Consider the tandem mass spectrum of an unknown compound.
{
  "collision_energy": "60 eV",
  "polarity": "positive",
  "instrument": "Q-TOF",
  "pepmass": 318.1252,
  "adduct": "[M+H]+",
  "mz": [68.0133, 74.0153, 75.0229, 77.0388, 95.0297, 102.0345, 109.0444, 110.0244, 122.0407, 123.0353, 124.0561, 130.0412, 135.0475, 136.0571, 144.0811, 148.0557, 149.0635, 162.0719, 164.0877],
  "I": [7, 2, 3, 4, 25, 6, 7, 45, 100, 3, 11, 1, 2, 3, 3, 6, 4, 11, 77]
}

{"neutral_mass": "317.1176", "precursor_ion": "C16H17FN3O3+", "fragments": "164.0877 C10H11FN+, 162.0719 C10H9FN+, 124.0561 C7H7FN+, 122.0407 C7H5FN+, 95.0297 C6H4F+", "formula": "C16H16FN3O3", "rdbe": "10", "groups": "amide; lactam; benzene ring; aryl fluoride", "smiles": "Cc1ocnc1C(=O)NC1CCCN(c2ccccc2F)C1=O"}
